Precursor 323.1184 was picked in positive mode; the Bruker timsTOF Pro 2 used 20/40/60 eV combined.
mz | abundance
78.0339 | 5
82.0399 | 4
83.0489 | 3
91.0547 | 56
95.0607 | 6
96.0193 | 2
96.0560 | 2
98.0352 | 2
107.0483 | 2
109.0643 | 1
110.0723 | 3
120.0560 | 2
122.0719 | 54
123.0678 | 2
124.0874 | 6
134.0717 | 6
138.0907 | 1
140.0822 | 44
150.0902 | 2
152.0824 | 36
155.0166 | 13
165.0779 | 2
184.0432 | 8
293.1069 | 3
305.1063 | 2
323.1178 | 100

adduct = [M+H]+
candidate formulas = C9H21F3N4OS2 (+0.7 ppm), C14H18N4O3S (+3.6 ppm), C18H20ClFO2 (-7.6 ppm), C10H22Cl2F2N4O (-8.5 ppm); 59 CHNOPSFCl formulas within 10 ppm
formula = C14H18N4O3S
smiles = Cc1ccccc1S(=O)(=O)NCC1CCOC1c1ncn[nH]1
